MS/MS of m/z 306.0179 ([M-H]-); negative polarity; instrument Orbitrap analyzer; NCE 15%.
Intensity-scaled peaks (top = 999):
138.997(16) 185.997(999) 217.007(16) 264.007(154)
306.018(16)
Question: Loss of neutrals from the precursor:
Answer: C2H2O (ketene) to 264.007
Question: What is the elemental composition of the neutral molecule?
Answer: C12H9N3O5S
Question: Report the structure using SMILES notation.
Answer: CC(=O)Oc1ccccc1C(=O)Nc1ncc([N+](=O)[O-])s1
Question: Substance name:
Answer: Nitazoxanide
